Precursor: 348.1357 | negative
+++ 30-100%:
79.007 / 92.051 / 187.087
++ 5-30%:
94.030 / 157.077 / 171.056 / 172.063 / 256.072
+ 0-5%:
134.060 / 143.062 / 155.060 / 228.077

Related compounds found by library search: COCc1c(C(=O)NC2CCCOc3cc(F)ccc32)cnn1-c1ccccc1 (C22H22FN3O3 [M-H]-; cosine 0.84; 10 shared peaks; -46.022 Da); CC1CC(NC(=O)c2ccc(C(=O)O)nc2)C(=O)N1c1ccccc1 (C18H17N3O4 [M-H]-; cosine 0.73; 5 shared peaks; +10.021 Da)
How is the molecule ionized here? [M-H]-
Identify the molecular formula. C20H19N3O3
What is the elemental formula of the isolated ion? C20H18N3O3-
Which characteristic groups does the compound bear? amide, methoxy, benzene ring, pyrazole
Best-matching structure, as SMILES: COCc1c(C(=O)Nc2ccc3c(c2)COC3)cnn1-c1ccccc1
What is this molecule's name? N-(1,3-dihydro-2-benzofuran-5-yl)-5-(methoxymethyl)-1-phenyl-1H-pyrazole-4-carboxamide
MS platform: Bruker timsTOF Pro 2
Energy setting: 40 eV
Collision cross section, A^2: 192.2
